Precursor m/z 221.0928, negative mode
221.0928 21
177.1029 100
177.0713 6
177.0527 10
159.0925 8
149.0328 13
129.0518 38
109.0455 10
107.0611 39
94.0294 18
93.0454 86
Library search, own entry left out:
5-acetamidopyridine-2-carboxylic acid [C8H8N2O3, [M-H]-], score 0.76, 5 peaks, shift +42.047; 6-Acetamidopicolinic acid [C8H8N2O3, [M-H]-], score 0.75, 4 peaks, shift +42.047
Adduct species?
[M-H]-
Molecule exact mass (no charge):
222.1004
Formulas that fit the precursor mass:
C9H16F2N2S (-0.7 ppm), C11H14N2O3 (-1.6 ppm), C6H15ClN6O (+2.2 ppm)
Determine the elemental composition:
C11H14N2O3
Annotate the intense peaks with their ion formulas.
177.1029 C10H13N2O-; 159.0925 C10H11N2-; 107.0611 C6H7N2-; 94.0294 C5H4NO-; 93.0454 C5H5N2-
Identify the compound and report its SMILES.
O=C(O)c1ccnc(N2CCCC2CO)c1
MS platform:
Orbitrap ID-X
Energy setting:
NCE 30
